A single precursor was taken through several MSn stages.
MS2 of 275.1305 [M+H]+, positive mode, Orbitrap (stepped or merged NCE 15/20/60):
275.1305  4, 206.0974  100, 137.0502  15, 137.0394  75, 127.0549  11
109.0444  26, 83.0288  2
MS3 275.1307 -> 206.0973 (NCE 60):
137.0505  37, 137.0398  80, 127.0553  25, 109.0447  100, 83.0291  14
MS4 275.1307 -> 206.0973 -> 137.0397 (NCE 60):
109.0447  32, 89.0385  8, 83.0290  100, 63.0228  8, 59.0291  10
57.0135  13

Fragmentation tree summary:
C14H16FN4O+ -(C2H3N3)-> C12H13FNO+ -(C4H7N)-> C8H6FO+
1. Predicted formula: C14H15FN4O
2. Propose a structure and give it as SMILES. Cc1cc(C(=O)NC2CC(n3cncn3)C2)ccc1F
